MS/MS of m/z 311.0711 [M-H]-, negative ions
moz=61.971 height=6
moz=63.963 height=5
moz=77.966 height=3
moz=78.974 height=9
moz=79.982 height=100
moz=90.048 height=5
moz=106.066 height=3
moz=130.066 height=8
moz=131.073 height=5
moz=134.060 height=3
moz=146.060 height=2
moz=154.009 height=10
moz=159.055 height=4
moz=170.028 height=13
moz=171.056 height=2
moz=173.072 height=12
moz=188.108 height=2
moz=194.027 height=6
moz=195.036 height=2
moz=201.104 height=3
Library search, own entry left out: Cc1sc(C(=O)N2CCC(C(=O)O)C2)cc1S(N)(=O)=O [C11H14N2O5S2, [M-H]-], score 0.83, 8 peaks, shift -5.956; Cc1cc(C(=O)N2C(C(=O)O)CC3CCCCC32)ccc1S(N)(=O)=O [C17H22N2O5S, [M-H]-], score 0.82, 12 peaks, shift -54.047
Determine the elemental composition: C13H16N2O5S
Major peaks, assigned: 170.028 C7H8NO2S-, 154.009 C7H6O2S-, 130.066 C9H8N-, 79.982 H2NO2S-, 78.974 HNO2S-
Structure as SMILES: Cc1cc(C(=O)N2CCCC2C(=O)O)ccc1S(N)(=O)=O
MS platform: Bruker timsTOF Pro 2
Collision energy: 60 eV
Collision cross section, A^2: 163.0
